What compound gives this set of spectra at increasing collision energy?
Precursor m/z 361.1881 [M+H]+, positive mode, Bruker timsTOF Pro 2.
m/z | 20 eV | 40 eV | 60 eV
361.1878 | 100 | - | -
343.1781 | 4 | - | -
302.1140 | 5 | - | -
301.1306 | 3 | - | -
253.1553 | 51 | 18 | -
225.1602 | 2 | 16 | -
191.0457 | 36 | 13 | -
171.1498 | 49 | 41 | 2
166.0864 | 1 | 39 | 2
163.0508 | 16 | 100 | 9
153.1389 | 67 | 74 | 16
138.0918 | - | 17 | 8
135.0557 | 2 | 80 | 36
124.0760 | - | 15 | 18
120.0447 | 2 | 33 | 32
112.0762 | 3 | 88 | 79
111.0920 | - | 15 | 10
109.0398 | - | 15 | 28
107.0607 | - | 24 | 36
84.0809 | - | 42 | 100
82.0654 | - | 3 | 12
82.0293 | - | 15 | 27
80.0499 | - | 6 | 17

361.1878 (C18H25N4O4+) rules the low-energy spectrum, and 84.0809 (C5H10N+) rules the high-energy one.
Peak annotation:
225.1602 C12H21N2O2+; 191.0457 C9H7N2O3+; 171.1498 C9H19N2O+; 166.0864 C9H12NO2+; 163.0508 C8H7N2O2+; 153.1389 C9H17N2+; 138.0918 C8H12NO+; 135.0557 C7H7N2O+
Based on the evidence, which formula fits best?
C18H24N4O4
What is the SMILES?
CCCNC(=O)C1CCCN(C(=O)CCc2nc(-c3ccoc3)no2)C1
